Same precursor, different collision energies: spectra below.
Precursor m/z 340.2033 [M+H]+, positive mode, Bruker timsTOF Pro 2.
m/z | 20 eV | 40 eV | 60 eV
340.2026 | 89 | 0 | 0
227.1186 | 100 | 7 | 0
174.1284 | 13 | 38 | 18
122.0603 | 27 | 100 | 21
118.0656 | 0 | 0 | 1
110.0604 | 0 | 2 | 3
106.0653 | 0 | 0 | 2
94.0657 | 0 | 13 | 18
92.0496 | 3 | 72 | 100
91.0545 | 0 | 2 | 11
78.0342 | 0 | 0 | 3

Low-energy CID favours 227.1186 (C14H15N2O+), whereas high-energy CID favours 92.0496 (C6H6N+).
FRAGMENTS	227.1186 C14H15N2O+; 174.1284 C12H16N+; 122.0603 C7H8NO+; 94.0657 C6H8N+; 92.0496 C6H6N+; 91.0545 C7H7+
FORMULA	C20H25N3O2
SMILES	COc1ncccc1CNC(C(=O)N1CCCCC1)c1ccccc1
NAME	2-{[(2-methoxypyridin-3-yl)methyl]amino}-2-phenyl-1-(piperidin-1-yl)ethan-1-one
